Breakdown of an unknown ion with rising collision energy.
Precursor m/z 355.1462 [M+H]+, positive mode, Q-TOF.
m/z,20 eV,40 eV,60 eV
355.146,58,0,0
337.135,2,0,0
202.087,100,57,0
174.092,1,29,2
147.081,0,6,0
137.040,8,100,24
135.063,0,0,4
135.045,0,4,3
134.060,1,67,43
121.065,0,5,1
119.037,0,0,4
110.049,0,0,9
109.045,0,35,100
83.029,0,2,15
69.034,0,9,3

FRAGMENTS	174.092 C11H12NO+, 137.040 C8H6FO+, 134.060 C8H8NO+, 109.045 C7H6F+
FORMULA	C20H19FN2O3
SMILES	COc1ccc(-c2nc(CCNC(=O)c3cccc(F)c3C)co2)cc1
